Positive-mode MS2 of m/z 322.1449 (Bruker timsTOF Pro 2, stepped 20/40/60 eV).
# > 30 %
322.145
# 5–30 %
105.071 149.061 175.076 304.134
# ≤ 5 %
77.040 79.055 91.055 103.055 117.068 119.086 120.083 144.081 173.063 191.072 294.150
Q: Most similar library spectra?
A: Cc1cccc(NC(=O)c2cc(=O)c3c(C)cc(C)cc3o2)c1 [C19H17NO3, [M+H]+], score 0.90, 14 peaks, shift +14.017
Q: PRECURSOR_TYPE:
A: [M+H]+
Q: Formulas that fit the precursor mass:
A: C20H19NO3 (+3.5 ppm), C14H21F2NO5 (-3.6 ppm), C10H17F6N5 (-3.7 ppm), C7H22Cl2FN9 (+5.3 ppm); 37 CHNOPSFCl formulas within 10 ppm
Q: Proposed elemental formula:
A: C20H19NO3
Q: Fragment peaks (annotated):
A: 304.134 C20H18NO2+, 175.076 C11H11O2+, 105.071 C8H9+, 103.055 C8H7+, 77.040 C6H5+
Q: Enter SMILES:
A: O=c1cc(C(=O)Nc2cc(C)ccc2C)oc2cc(C)cc(C)c12
